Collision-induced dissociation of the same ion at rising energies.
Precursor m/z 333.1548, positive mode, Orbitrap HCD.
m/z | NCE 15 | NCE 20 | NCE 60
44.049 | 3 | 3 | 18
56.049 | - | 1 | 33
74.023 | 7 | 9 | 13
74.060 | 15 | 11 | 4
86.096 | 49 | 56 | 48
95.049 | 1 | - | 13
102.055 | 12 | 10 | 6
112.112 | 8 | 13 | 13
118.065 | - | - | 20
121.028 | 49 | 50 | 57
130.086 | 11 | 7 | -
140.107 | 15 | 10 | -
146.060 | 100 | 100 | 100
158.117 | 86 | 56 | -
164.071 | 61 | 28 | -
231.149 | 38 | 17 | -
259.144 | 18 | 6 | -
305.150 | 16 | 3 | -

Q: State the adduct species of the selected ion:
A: [M+H]+
Q: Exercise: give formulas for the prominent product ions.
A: 158.117 C8H16NO2+, 140.107 C8H14NO+, 130.086 C6H12NO2+, 121.028 C7H5O2+, 112.112 C7H14N+, 102.055 C4H8NO2+, 95.049 C6H7O+, 86.096 C5H12N+
Q: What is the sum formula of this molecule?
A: C16H20N4O4
Q: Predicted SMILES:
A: CC(C)CC(NC(=O)C(C)n1nnc2ccccc2c1=O)C(=O)O
